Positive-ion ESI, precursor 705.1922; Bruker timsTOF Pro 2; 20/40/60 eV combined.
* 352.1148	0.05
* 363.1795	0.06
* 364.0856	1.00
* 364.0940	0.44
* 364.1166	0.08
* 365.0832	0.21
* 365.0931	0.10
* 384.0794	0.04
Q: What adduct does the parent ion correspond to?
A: [2M+Na]+
Q: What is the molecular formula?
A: C18H16FN3OS
